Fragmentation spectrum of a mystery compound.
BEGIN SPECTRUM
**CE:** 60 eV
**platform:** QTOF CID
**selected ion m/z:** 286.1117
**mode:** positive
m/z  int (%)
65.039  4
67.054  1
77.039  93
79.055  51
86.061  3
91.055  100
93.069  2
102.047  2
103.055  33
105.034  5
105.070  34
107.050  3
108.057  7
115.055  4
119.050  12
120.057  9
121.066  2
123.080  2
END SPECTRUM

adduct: [M+H]+
formula: C13H19NO4S
smiles: COc1cc(C)c(C)cc1S(=O)(=O)N1CCOCC1
